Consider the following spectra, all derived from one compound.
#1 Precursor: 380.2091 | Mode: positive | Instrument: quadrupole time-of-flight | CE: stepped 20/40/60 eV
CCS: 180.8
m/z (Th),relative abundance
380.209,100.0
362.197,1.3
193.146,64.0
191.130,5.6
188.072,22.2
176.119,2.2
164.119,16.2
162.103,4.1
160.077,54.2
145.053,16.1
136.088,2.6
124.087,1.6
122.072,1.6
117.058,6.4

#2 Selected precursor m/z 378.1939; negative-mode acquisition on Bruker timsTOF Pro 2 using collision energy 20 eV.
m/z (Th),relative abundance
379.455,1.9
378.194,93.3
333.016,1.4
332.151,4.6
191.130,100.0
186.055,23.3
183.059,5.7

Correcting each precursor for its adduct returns 379.2018 from 380.2091 as [M+H]+; 379.2012 from 378.1939 as [M-H]-.
{"formula": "C21H25N5O2", "fragments": "from the [M+H]+ precursor, 193.146 C10H17N4+, 188.072 C11H10NO2+, 164.119 C9H14N3+, 160.077 C10H10NO+, 117.058 C8H7N+", "smiles": "COc1ccc2[nH]cc(CC(=O)N3CCCC(c4n[nH]c(C5CC5)n4)C3)c2c1"}
